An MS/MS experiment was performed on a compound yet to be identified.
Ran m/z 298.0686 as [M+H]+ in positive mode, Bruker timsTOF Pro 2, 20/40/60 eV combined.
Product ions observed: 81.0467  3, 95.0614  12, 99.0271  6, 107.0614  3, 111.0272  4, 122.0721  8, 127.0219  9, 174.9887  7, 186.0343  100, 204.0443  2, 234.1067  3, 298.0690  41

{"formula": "C12H15N3O2S2", "groups": "aniline nitrogen; sulfonamide; thiophene; pyrimidine", "name": "N-(4,6-dimethylpyrimidin-2-yl)-4,5-dimethylthiophene-2-sulfonamide", "smiles": "Cc1cc(C)nc(NS(=O)(=O)c2cc(C)c(C)s2)n1"}
